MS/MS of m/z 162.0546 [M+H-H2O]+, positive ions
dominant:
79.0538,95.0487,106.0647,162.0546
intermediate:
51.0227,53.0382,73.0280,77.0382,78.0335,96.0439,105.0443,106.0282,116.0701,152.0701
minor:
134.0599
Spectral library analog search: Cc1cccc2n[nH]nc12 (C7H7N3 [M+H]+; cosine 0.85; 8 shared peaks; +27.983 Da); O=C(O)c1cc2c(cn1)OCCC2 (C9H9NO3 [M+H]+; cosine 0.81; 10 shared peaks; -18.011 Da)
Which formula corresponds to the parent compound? C9H9NO3
Main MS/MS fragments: 106.0647 C7H8N+, 106.0282 C6H4NO+, 78.0335 C5H4N+
Name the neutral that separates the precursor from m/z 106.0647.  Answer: C2O2
Double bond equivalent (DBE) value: 6
Write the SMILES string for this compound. O=C(O)c1cc2c([nH]c1=O)CCC2
Instrument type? Orbitrap ID-X
Collision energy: merged NCE 20/45/60
